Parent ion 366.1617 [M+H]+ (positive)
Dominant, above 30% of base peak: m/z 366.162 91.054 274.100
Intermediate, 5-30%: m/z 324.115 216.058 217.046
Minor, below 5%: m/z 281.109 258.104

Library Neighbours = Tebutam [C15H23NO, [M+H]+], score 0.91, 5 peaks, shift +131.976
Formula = C21H20FN3O2
Fragments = 324.115 C18H15FN3O2+; 274.100 C14H13FN3O2+; 91.054 C7H7+
Neutral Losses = C3H6 (propene) to 324.115, C7H8 (toluene) to 274.100
Groups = amide; benzene ring; aryl fluoride
Smiles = CC(C)N(Cc1ccccc1)C(=O)c1nn(-c2ccc(F)cc2)ccc1=O
Instrument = Bruker timsTOF Pro 2
Collision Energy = 20 eV
Ccs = 180.4
